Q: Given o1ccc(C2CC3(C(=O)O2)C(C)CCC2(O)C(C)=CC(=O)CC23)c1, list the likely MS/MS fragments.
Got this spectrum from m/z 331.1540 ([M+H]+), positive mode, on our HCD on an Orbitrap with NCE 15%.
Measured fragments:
strong (>30%): 217.1226 267.1379 313.1435 331.1541
medium (5-30%): 245.1173 285.1488 199.1119 121.0648 179.0705
weak (<5%): 295.1333 135.0804 173.0961 225.1278 249.1275 227.1066 239.1433
